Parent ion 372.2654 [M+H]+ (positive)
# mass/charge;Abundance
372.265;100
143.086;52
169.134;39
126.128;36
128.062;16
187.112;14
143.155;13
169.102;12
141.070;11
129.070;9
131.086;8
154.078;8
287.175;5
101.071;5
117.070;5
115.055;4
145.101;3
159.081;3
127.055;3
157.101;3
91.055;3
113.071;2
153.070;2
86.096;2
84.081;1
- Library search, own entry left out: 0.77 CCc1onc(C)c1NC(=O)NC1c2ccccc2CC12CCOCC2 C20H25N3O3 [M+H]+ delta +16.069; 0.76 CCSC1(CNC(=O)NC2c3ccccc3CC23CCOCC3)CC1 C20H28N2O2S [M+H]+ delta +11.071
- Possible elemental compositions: C22H33N3O2 (+2.3 ppm), C12H31F2N9O2 (+3.4 ppm), C27H33N (-8.6 ppm); 22 CHNOPSFCl formulas within 10 ppm
- Which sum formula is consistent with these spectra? C22H33N3O2
- Composition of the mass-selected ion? C22H34N3O2+
- Report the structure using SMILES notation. CC(CN1CCCCC1)NC(=O)NC1c2ccccc2CC12CCOCC2
- Name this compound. 3-{1,3-dihydrospiro[indene-2,4'-oxan]-3-yl}-1-[1-(piperidin-1-yl)propan-2-yl]urea
- Instrument: Bruker timsTOF Pro 2
- Which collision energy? 20/40/60 eV combined
- Collision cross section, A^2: 194.2
